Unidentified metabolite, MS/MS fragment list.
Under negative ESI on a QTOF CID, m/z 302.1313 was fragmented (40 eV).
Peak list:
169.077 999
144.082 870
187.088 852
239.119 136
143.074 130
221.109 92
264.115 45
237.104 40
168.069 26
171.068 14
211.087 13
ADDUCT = [M-H]-
NEUTRAL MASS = 303.1383
PRECURSOR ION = C16H17FN3O2-
FRAGMENTS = 264.115 C16H14N3O-; 239.119 C15H15N2O-; 221.109 C15H13N2-; 187.088 C11H11N2O-; 169.077 C11H9N2-; 144.082 C10H10N-; 143.074 C10H9N-
FORMULA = C16H18FN3O2
RDBE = 9
GROUPS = amide, benzene ring, indole, pyrrolidine
SMILES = Cc1cc(C)c2cc(C(=O)N3CC(F)CC3C(N)=O)[nH]c2c1
